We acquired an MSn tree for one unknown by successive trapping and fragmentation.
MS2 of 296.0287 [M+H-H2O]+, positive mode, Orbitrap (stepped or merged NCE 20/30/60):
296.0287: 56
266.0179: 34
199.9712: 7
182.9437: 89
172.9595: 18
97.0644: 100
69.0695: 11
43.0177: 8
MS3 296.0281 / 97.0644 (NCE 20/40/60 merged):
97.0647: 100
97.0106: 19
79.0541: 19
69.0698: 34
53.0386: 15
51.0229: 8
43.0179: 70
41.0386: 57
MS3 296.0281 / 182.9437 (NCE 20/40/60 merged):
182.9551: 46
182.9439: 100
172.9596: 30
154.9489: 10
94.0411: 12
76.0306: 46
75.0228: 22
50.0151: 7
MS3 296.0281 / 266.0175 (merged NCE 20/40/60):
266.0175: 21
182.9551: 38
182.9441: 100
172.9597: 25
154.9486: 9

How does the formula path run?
C13H15BrNO2+, minus C7H6BrNO gives C6H9O+
C13H15BrNO2+, minus C6H11NO gives C7H4BrO+
C13H15BrNO2+, minus CH2O gives C12H13BrNO+
1. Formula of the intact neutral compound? C13H16BrNO3
2. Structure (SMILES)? O=C(NCC1(O)CCOCC1)c1cccc(Br)c1
